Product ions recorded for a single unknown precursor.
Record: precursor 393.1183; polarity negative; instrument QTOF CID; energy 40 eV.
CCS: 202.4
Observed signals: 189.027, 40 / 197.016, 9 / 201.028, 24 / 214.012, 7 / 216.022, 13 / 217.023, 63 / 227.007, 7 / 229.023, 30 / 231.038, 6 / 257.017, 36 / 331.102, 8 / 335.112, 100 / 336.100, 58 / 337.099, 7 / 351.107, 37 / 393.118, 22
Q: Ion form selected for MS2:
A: [M-H]-
Q: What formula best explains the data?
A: C18H17F3N4O3
Q: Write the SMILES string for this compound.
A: Cc1ncc(C(=O)Nc2cc(C(F)(F)F)cc3c2OCC(=O)N3)c(C(C)C)n1
